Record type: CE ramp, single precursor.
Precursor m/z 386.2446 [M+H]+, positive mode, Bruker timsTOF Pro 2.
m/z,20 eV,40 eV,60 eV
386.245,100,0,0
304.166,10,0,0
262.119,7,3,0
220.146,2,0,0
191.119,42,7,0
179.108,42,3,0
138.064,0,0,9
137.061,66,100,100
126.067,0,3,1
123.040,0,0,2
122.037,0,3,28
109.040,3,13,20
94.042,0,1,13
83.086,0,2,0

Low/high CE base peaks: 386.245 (C22H32N3O3+) / 137.061 (C8H9O2+).
Q: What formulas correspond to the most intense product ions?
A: 304.166 C16H22N3O3+; 191.119 C11H15N2O+; 179.108 C11H15O2+; 137.061 C8H9O2+; 109.040 C5H5N2O+
Q: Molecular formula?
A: C22H31N3O3
Q: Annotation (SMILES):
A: C1CCCC(n2ncc(C(=O)NCc3ccc(OC(C)C)c(OC)c3)c2C)C1
